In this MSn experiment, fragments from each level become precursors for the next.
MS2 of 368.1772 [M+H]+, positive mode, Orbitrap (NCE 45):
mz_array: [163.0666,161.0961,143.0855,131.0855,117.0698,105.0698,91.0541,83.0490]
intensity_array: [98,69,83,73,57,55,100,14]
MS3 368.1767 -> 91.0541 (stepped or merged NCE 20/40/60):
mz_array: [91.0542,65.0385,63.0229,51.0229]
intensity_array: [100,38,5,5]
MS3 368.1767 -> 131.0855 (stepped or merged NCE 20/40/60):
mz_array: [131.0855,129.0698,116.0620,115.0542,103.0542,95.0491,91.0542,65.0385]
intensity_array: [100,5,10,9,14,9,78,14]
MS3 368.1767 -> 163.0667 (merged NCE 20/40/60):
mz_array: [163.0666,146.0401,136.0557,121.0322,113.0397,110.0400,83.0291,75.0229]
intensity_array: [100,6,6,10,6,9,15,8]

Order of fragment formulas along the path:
C21H23FN3O2+ -(C14H16FN3O2)-> C7H7+
C21H23FN3O2+ -(C11H12FN3O2)-> C10H11+
C21H23FN3O2+ -(C12H15NO2)-> C9H8FN2+
formula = C21H22FN3O2
smiles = Cn1c(CNC(=O)C2(c3ccccc3)CCOCC2)nc2cc(F)ccc21
